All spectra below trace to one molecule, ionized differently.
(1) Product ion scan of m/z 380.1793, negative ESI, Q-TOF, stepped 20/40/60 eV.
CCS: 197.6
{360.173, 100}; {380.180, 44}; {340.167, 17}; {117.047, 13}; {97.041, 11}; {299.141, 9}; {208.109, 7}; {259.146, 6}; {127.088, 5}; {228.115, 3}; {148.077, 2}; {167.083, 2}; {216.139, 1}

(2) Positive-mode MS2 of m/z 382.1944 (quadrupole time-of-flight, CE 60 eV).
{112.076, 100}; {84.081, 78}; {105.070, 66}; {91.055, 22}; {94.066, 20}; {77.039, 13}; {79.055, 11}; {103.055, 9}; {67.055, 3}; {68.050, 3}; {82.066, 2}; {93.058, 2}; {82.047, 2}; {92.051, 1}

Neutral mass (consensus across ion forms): 381.1866 from 380.1793 as [M-H]-, 381.1871 from 382.1944 as [M+H]+
1. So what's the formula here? C19H25F2N3O3
2. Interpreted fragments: from the [M-H]- precursor, 360.173 C19H23FN3O3-; 340.167 C19H22N3O3-; 299.141 C17H19N2O3-; 208.109 C10H14N3O2-; 117.047 C4H6FN2O-
3. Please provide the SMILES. O=C(CNC(=O)C1CCN(C(=O)CCc2ccccc2)CC1)NCC(F)F
